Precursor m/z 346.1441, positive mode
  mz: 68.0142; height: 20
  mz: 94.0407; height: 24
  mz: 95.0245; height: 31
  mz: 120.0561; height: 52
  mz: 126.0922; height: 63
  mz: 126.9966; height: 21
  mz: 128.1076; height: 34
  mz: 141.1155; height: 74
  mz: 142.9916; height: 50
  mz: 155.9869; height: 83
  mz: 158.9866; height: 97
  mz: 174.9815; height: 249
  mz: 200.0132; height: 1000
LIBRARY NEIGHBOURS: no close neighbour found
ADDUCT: [M+H]+
NEUTRAL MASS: 345.1358
FORMULA: C14H23N3O5S
FRAGMENTS: 174.9815 C4H3N2O4S+, 158.9866 C4H3N2O3S+, 155.9869 C4H2N3O2S+
SMILES: CCOC(=O)c1cn[nH]c1S(=O)(=O)N1CCOC(C(C)(C)C)C1
INSTRUMENT: Bruker timsTOF Pro 2
COLLISION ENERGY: 40 eV
CCS: 179.6
